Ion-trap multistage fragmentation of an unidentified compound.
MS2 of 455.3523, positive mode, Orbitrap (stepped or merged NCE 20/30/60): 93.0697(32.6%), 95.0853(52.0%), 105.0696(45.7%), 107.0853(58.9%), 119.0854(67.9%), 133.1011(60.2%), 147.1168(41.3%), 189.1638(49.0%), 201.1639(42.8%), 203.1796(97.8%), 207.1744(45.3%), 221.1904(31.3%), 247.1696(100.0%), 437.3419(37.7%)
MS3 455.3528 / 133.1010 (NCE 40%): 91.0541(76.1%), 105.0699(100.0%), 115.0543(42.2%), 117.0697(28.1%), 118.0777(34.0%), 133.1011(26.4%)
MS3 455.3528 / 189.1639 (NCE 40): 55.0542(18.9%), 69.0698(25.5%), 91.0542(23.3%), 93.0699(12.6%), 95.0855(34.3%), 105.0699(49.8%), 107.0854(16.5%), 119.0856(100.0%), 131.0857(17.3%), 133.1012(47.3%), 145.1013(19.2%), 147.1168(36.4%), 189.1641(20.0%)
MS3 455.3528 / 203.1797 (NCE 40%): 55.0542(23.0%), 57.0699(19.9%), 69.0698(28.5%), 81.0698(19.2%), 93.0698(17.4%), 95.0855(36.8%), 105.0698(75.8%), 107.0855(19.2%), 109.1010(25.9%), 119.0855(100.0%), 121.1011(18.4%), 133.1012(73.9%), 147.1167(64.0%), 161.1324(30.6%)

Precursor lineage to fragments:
C30H47O3+, minus C20H34O3 gives C10H13+
C30H47O3+, minus C16H26O3 gives C14H21+
C30H47O3+, minus C15H24O3 gives C15H23+
1. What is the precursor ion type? [M+H]+
2. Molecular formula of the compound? C30H46O3
3. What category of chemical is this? Prenol lipids / Triterpenoids
4. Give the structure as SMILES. CC1CCC23CCC4(C)C5(C)CCC6C(C)(C)C(O)CCC6(C)C5C=CC4(OC2=O)C3C1C
5. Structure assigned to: 3-Hydroxy-11-ursen-28,13-olide
